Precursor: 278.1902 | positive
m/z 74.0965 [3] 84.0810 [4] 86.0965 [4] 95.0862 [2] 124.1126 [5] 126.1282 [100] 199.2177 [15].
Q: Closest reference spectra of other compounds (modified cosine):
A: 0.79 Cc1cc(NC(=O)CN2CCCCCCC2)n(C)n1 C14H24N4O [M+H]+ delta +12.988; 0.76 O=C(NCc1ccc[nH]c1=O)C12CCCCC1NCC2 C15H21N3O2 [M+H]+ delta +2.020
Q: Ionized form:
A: [M+H]+
Q: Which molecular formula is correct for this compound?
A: C12H27N3O2S
Q: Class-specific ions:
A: 84.0810 = tetrahydropyridinium (piperidine type)
Q: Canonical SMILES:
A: CCN(CC)CCCC1CCN(S(N)(=O)=O)CC1
Q: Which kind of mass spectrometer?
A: Bruker timsTOF Pro 2
Q: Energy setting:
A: 40 eV
Q: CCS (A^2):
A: 158.1
